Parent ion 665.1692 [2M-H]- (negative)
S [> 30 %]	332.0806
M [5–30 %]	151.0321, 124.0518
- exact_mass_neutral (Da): 333.0880
- What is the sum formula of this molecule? C16H16ClN3O3
- Peak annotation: 332.0806 C16H15ClN3O3-, 151.0321 C9H8Cl-, 124.0518 C5H6N3O-
- Assigned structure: c1(C2CN(C(=O)c3cnn(C)c3)CC2C(=O)O)ccc(Cl)cc1
- Which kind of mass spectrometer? Bruker timsTOF Pro 2
- CE: stepped 20/40/60 eV
- Collision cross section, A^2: 250.1
